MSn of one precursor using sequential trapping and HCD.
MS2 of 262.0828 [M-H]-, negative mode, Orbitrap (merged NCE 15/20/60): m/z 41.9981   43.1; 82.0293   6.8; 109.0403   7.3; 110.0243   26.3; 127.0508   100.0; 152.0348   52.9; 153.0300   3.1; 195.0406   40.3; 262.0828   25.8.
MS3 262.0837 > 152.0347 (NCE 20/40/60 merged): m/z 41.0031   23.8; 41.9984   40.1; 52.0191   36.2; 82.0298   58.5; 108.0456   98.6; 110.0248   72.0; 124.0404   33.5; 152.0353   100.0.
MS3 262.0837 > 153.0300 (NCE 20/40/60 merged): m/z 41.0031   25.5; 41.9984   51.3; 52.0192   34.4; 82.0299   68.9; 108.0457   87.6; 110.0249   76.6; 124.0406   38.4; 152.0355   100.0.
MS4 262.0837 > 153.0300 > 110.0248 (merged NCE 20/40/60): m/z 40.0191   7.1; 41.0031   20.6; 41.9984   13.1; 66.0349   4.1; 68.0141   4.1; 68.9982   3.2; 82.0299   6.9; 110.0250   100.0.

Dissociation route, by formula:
C12H12N3O4- -(C6H7NO)-> C6H5N2O3- -(CHNO)-> C5H4NO2-
{"formula": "C12H13N3O4", "smiles": "O=C1NC(=O)CCC1NC(=O)c1conc1C1CC1"}
